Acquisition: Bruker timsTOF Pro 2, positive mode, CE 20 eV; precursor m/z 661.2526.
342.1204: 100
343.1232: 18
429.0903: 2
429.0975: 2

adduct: [2M+Na]+
formula: C14H17F4N3O
fragments: 342.1204 C14H17F4N3NaO+
